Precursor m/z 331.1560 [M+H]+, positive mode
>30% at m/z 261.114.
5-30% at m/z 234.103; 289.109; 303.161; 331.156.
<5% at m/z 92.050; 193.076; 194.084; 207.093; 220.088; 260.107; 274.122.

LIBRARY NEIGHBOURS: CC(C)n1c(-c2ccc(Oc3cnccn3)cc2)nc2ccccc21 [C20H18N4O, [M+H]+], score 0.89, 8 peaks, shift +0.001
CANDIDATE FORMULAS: C13H24F2O7 (-0.9 ppm), C20H18N4O (+2.0 ppm), C16H23FO6 (+2.6 ppm); 50 CHNOPSFCl formulas within 10 ppm
FORMULA: C20H18N4O
FRAGMENTS: 303.161 C19H19N4+; 289.109 C17H13N4O+; 261.114 C16H13N4+
SMILES: c1(-c2ccc(Oc3cnccn3)cc2)nc2ccccc2n1CCC
INSTRUMENT: Bruker timsTOF Pro 2
COLLISION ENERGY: 40 eV
CCS: 183.6
